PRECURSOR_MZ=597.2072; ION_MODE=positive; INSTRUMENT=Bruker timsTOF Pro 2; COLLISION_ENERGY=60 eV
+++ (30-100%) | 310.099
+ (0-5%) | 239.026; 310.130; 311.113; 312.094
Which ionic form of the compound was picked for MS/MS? [2M+Na]+
Neutral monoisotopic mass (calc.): 287.1092
Determine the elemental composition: C15H17N3OS
Which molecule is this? N,N-dimethyl-1-(5-phenyl-1,3-thiazole-4-carbonyl)azetidin-3-amine
Write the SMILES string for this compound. CN(C)C1CN(C(=O)c2ncsc2-c2ccccc2)C1
